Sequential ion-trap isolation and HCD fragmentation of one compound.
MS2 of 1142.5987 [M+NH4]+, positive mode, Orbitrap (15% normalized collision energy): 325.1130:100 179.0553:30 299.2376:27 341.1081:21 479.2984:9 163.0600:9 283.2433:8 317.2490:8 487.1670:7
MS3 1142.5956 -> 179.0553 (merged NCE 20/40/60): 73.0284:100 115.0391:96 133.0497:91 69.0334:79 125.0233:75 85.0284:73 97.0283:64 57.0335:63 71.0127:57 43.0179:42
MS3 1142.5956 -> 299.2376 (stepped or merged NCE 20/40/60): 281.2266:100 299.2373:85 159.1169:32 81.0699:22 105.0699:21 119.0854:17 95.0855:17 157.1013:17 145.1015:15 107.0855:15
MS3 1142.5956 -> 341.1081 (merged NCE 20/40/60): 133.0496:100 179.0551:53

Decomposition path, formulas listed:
C53H92NO25+ -(C47H81NO19)-> C6H11O6+
C53H92NO25+ -(C32H61NO24)-> C21H31O+
C53H92NO25+ -(C41H71NO14)-> C12H21O11+
FORMULA	C53H88O25
SMILES	COC1CC(OC2CCC3(C)C(=CCC4C3CCC3(C)C(C(C)O)CCC43O)C2)OC(C)C1OC1OC(C)C(OC2OC(COC3OC(COC4OC(CO)C(O)C(O)C4O)C(O)C(O)C3O)C(O)C(O)C2O)C(OC)C1O
